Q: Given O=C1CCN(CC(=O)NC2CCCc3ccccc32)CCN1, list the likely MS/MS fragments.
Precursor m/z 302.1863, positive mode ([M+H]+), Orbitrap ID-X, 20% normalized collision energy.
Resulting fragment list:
mz = [98.0598, 130.0973, 131.0853, 155.0813, 172.1080]
i = [33, 17, 88, 9, 100]
